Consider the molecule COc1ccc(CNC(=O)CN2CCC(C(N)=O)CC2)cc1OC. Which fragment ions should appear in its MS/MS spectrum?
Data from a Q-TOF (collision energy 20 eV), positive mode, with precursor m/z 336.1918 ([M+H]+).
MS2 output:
151.0759:100[C9H11O2+] 336.1930:66[C17H26N3O4+] 319.1658:41[C17H23N2O4+] 141.1032:26[C7H13N2O+] 291.1713:9[C16H23N2O3+]
